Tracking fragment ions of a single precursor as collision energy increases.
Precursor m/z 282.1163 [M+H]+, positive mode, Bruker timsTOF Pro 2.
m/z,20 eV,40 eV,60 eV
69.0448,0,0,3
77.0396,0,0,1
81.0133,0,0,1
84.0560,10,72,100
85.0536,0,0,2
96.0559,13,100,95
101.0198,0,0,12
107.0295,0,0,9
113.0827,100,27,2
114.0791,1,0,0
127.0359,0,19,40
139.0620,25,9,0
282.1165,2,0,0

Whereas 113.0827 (C4H9N4+) is the most intense fragment under gentle conditions, 84.0560 (C3H6N3+) prevails under harsh ones.
{"fragments": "139.0620 C5H7N4O+, 127.0359 C7H5F2+, 113.0827 C4H9N4+, 96.0559 C4H6N3+, 84.0560 C3H6N3+", "formula": "C12H13F2N5O", "smiles": "Cn1ncnc1CNC(=O)NCc1cc(F)cc(F)c1", "name": "1-[(3,5-difluorophenyl)methyl]-3-[(1-methyl-1H-1,2,4-triazol-5-yl)methyl]urea"}
